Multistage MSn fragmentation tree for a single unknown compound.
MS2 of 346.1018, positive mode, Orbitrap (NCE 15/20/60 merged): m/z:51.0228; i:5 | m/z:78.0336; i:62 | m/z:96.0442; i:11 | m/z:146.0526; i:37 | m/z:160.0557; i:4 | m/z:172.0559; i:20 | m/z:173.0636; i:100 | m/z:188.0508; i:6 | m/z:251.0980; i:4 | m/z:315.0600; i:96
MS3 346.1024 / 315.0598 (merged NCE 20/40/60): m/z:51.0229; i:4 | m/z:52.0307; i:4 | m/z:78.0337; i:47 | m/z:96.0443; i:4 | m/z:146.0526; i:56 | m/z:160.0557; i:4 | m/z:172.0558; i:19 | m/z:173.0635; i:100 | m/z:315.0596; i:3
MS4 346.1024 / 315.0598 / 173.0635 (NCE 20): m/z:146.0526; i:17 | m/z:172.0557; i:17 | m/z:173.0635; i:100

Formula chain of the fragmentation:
C17H17FN3O2S+, minus CH5N gives C16H12FN2O2S+, minus C5H4NO2S gives C11H8FN+
Question: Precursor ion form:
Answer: [M+H]+
Question: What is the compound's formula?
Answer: C17H16FN3O2S
Question: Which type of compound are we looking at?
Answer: Organoheterocyclic compounds > Pyrroles > Substituted pyrroles
Question: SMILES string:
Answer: CNCc1cc(-c2ccccc2F)n(S(=O)(=O)c2cccnc2)c1
Question: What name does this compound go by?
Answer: Vonoprazan
